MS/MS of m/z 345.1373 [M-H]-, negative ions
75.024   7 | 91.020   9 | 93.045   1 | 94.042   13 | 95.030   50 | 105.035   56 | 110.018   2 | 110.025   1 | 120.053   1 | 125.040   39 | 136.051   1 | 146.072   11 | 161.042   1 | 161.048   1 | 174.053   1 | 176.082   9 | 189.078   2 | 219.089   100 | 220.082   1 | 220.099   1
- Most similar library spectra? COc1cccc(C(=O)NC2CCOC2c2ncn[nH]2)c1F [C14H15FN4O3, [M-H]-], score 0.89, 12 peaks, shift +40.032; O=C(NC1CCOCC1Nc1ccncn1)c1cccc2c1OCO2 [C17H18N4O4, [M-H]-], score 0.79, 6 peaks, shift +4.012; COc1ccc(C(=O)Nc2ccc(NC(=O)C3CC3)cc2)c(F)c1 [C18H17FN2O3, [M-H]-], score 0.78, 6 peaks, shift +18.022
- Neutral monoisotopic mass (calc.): 346.1441
- Chemical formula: C17H19FN4O3
- Putative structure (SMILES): COc1cccc(C(=O)NC2CCOCC2Nc2ccncn2)c1F
- Instrument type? Bruker timsTOF Pro 2
- CE: 40 eV
- Collision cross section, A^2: 185.8
